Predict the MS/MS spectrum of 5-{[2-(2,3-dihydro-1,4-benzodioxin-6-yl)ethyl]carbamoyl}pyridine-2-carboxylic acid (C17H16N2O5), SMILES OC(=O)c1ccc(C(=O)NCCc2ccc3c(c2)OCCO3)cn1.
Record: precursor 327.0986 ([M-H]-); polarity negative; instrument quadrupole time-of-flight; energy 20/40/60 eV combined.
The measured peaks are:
<mz_array>121.040 122.036 123.045 257.094 283.110 327.100</mz_array>
<intensity_array>89 23 74 227 999 551</intensity_array>
<ann>"C6H5N2O-" "C7H6O2-" "C7H7O2-" "C14H13N2O3-" "C16H15N2O3-" "C17H15N2O5-"</ann>
CCS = 171.5
